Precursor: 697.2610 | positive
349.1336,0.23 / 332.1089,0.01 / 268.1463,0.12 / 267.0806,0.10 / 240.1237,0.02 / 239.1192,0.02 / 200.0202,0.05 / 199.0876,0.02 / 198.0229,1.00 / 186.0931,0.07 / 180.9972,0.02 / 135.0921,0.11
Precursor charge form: [2M+H]+. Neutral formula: C16H20N4O3S. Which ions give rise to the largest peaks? 135.0921 C8H11N2+. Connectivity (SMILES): Cc1ccc(C(=O)N2CCCC2c2cnn(C)c2)cc1S(N)(=O)=O. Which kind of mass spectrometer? Bruker timsTOF Pro 2. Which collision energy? 60 eV. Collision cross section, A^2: 239.2.
